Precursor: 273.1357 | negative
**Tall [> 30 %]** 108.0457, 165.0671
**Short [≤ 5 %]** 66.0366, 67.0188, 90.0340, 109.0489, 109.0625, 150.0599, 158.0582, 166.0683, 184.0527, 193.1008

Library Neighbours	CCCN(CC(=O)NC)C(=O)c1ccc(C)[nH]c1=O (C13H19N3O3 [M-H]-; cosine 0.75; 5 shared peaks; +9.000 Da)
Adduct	[M-H]-
Formula	C14H18N4O2
Fragments	165.0671 C8H9N2O2-; 108.0457 C6H6NO-
Groups	amide; pyridine; imidazole
Smiles	CCOc1nc(C)ccc1C(=O)N(C)Cc1c[nH]cn1
Instrument	Bruker timsTOF Pro 2
Collision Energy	40 eV
Ccs	170.6
